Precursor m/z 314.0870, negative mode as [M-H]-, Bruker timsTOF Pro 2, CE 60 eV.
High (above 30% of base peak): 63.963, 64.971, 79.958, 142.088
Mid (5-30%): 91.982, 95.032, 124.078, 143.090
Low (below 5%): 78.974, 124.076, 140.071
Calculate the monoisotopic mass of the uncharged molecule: 315.0941
Parent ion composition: C14H17FNO4S-
Assign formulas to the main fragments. 142.088 C7H12NO2-; 91.982 CH2NO2S-; 79.958 O3S-; 64.971 HO2S-; 63.963 O2S-
Which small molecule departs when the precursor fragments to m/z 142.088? C7H5FO2S
Predicted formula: C14H18FNO4S
What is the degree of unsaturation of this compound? 6
Structure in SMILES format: O=C(O)CC1CCCN(S(=O)(=O)Cc2ccc(F)cc2)C1
